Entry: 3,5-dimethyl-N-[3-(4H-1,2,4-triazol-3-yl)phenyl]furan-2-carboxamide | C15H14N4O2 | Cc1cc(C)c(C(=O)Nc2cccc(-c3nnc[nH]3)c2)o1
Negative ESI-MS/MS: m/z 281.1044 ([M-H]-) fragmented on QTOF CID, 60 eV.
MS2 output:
major (30-100%):
115.0312	131.0498	142.0413 [C8H4N3-]	158.0607	185.0471 [C9H5N4O-]
moderate (5-30%):
117.0461	156.0340	157.0405
CCS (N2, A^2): 176.7
